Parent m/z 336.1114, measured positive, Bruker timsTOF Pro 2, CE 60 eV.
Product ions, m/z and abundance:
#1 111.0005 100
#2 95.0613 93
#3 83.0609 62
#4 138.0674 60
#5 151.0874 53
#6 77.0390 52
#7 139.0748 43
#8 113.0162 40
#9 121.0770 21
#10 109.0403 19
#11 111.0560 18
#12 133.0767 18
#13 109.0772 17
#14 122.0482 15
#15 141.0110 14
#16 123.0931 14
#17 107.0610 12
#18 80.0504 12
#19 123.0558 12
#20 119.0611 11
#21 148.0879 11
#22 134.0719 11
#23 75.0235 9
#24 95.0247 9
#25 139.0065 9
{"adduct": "[M+H]+", "formula": "C16H18ClN3O3", "smiles": "Cn1nccc1C1OCCC1NC(=O)COc1ccccc1Cl"}
